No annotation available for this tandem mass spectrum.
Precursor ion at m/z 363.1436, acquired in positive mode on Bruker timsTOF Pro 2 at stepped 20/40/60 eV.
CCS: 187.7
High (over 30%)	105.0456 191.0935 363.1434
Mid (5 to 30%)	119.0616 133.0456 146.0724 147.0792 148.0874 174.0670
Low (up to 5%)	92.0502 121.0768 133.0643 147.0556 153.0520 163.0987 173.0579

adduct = [M+H]+
formula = C18H17F3N4O
smiles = Cc1cc(C(=O)NC(C)c2cccc(C(F)(F)F)c2)c2cnn(C)c2n1
name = 1,6-dimethyl-N-{1-[3-(trifluoromethyl)phenyl]ethyl}-1H-pyrazolo[3,4-b]pyridine-4-carboxamide
